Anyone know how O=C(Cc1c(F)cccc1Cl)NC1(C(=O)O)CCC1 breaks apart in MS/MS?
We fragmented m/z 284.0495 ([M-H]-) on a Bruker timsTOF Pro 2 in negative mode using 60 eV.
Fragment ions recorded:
86.024 882
96.045 835
114.056 1000
130.029 29
150.013 54
166.010 44
